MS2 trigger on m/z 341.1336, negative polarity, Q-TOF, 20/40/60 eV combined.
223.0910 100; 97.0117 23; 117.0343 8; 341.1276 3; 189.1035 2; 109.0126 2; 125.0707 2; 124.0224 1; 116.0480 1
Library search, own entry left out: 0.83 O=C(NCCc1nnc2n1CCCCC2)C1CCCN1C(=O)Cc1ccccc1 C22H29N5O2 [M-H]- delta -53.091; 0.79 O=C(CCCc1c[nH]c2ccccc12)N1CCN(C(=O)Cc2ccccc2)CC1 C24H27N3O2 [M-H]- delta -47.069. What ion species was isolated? [M-H]-. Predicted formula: C19H22N2O2S. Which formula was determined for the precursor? C19H21N2O2S-. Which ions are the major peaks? 223.0910 C11H15N2OS-, 117.0343 C8H5O-, 97.0117 C5H5S-. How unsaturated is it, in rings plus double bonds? 10. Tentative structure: Cc1ccc(CNC(=O)C2CCCN2C(=O)Cc2ccccc2)s1.
